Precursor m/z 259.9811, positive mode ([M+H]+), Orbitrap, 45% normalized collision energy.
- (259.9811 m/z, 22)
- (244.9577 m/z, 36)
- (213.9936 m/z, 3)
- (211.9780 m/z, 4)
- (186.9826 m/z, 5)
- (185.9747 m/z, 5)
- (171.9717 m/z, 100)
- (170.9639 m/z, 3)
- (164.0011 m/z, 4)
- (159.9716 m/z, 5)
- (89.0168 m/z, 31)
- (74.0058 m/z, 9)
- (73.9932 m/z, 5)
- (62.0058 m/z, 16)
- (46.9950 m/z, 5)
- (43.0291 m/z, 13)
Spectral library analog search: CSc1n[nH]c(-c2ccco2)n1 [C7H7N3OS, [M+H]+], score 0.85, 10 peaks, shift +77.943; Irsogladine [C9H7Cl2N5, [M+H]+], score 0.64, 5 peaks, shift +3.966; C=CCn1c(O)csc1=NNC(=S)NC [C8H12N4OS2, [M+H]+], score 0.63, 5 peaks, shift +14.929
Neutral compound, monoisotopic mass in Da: 258.9738
Which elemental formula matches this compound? C9H7Cl2N3S
Note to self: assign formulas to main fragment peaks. 244.9577 C8H5Cl2N3S+, 211.9780 C8H4Cl2N3+, 46.9950 CH3S+
Substructures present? thioether, benzene ring, aryl chloride
Connectivity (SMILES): CSc1n[nH]c(-c2ccc(Cl)cc2Cl)n1
